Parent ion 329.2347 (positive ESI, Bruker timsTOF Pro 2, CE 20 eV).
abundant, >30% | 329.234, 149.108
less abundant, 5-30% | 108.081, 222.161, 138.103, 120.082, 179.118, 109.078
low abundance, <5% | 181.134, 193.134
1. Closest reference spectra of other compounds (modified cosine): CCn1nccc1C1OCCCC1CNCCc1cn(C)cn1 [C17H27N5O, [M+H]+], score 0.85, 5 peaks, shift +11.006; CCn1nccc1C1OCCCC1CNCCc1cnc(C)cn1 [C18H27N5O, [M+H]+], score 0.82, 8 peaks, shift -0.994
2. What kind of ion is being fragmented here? [M+H]+
3. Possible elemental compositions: C17H33N2O2P (-1.6 ppm), C19H28N4O (+3.4 ppm), C14H28F4N4 (+7.4 ppm), C12H25FN10 (+8.1 ppm); 13 CHNOPSFCl formulas within 10 ppm
4. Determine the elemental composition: C19H28N4O
5. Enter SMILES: CCn1nccc1C1OCCCC1CNCCc1ccc(C)cn1
